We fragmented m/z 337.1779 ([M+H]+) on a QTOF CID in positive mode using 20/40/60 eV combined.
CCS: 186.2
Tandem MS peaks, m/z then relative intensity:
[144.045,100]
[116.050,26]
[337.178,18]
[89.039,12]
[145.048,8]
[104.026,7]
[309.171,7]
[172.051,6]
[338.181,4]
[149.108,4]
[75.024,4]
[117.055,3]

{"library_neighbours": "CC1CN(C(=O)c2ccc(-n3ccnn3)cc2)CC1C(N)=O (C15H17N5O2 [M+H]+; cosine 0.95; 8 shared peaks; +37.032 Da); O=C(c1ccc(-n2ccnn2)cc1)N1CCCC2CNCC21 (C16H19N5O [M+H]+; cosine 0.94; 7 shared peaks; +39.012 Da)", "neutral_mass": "336.1699", "candidate_formulas": "C18H20N6O (+2.3 ppm), C10H24F4N6S (-3.9 ppm), C10H24N8O3S (+4.2 ppm), C23H22F2 (+5.0 ppm), C15H26F2N2O2S (+6.9 ppm); 39 CHNOPSFCl formulas within 10 ppm", "formula": "C18H20N6O", "groups": "amide; benzene ring; pyrrolidine; pyrazole", "smiles": "Cc1n[nH]c(C)c1C1CCCN1C(=O)c1ccc(-n2ccnn2)cc1", "name": "1-{4-[2-(3,5-dimethyl-1H-pyrazol-4-yl)pyrrolidine-1-carbonyl]phenyl}-1H-1,2,3-triazole"}
